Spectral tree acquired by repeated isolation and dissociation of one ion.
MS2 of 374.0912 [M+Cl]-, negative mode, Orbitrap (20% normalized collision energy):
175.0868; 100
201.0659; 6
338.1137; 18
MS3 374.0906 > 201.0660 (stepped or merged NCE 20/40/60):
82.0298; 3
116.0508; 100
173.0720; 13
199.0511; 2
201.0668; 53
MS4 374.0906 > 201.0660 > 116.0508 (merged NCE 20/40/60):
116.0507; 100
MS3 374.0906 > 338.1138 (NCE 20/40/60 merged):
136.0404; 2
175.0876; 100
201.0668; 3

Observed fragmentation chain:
C18H17ClN3O4- -(C7H8ClNO2)-> C11H9N2O2- -(C3H3NO2)-> C8H6N-
C18H17ClN3O4- -(ClH)-> C18H16N3O4-
{"formula": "C18H17N3O4", "smiles": "CNC(=O)C1Cc2ccccc2N1C(=O)Nc1ccc2c(c1)OCO2"}
